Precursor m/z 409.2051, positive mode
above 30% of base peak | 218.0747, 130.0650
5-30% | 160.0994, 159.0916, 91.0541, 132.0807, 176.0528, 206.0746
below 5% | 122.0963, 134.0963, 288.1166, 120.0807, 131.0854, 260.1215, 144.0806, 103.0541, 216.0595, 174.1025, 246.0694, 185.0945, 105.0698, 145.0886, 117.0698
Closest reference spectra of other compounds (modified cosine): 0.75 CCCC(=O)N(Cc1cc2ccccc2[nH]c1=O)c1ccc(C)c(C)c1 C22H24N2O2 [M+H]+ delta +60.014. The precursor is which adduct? [M+H]+. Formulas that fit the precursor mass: C11H29FN6O9 (-0.4 ppm), C23H28N4OS (-1.4 ppm), C15H30ClFN8S (-2.1 ppm); 53 CHNOPSFCl formulas within 5 ppm. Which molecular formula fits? C23H28N4OS. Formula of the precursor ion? C23H29N4OS+. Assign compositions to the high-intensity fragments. 218.0747 C11H12N3S+, 130.0650 C9H8N+, 91.0541 C7H7+. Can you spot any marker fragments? 91.0541 = benzyl/tropylium. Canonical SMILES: CCCn1c(CCc2ccccc2)nnc1SCC(=O)Nc1c(C)cccc1C. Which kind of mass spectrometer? Orbitrap ID-X. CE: NCE 60%.
